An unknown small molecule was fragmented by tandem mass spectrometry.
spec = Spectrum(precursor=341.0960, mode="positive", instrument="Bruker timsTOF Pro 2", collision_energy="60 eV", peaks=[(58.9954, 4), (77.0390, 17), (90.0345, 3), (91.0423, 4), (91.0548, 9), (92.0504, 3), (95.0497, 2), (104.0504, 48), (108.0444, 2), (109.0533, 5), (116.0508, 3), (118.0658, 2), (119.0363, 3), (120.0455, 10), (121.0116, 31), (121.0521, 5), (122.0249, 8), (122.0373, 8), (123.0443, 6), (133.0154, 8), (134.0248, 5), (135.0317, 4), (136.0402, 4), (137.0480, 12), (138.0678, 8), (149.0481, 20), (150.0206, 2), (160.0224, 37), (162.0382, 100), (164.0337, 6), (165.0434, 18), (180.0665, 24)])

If [M+H]+ is correct, the neutral compound is 341.0960 - 1.0073 = 340.0887 Da.
Formula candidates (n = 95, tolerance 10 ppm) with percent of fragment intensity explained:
C11H16N8OS2 -0.4 ppm, 100%
C9H18FN6O3PS +1.3 ppm, 99%
C18H16N2O3S +1.6 ppm, 100%
C15H17FN2O4S -1.7 ppm, 100%
C10H12N8O6 +2.2 ppm, 99%
Equal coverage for C18H16N2O3S and C11H16N8OS2 in the MS/MS; the formula we report is C18H16N2O3S (+1.6 ppm, RDBE 12).
Proposed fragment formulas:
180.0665 C9H10NO3+, loss of C9H7NS
162.0382 C9H8NS+, loss of C9H9NO3
160.0224 C9H6NS+, loss of C9H11NO3
149.0481 C8H7NO2+, loss of C10H10NOS
104.0504 C7H6N+, loss of C11H11NO3S
Cleaved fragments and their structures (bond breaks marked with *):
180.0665 *C(=O)Nc1cc(OC)cc(OC)c1
162.0382 *c1cnc(-c2ccccc2)s1
160.0224 *c1cnc(-c2ccccc2)s1
The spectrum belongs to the C18H16N2O3S compound COc1cc(NC(=O)c2cnc(-c3ccccc3)s2)cc(OC)c1.
